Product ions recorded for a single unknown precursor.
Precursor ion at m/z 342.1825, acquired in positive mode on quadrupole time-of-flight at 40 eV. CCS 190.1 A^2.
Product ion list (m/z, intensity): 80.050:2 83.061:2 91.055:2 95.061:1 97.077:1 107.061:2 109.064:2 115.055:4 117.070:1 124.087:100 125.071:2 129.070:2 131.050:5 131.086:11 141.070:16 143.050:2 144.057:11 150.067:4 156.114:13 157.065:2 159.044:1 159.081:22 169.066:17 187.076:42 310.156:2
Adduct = [M+H]+
Formula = C19H23N3O3
Smiles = COCCc1cc(NC(=O)C2CC23CCOc2ccccc23)n(C)n1
